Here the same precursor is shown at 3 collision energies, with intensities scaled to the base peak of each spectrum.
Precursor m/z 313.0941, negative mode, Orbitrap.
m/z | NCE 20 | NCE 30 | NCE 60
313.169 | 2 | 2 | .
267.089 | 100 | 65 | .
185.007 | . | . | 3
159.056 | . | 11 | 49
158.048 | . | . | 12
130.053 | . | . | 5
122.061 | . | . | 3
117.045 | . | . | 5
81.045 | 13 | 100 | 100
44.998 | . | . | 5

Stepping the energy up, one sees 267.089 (C14H11N4O2-) lose its lead to 81.045 (C4H5N2-).
Q: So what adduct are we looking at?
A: [M+HCOO]-
Q: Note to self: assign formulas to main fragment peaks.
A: 267.089 C14H11N4O2-; 159.056 C9H7N2O-; 158.048 C9H6N2O-; 81.045 C4H5N2-
Q: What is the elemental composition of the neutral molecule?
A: C14H12N4O2
Q: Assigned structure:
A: Cc1[nH]ncc1C(=O)Nc1cccc(-c2cnco2)c1
